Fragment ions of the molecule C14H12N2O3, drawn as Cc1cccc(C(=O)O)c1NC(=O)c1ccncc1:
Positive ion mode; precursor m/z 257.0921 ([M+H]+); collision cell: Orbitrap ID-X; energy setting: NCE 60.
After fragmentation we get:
30-100%: 78.0337 [C5H4N+], 79.0415 [C5H5N+], 80.0494 [C5H6N+], 104.0494 [C7H6N+], 106.0287 [C6H4NO+], 160.0394 [C9H6NO2+], 211.0868 [C13H11N2O+], 239.0816 [C14H11N2O2+] | 5-30%: 96.0443, 105.0447 [C6H5N2+], 167.0731, 192.0683 [C13H8N2+]
